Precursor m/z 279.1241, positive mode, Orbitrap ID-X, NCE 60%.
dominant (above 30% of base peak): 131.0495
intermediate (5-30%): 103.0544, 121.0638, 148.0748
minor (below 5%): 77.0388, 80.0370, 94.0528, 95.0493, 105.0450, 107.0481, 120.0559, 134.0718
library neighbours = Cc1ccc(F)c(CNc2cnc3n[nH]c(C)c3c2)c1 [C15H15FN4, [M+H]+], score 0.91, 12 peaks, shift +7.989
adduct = [M+H]+
formula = C16H14N4O
precursor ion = C16H15N4O+
smiles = Cc1[nH]nc2ncc(NCc3ccc4occc4c3)cc12
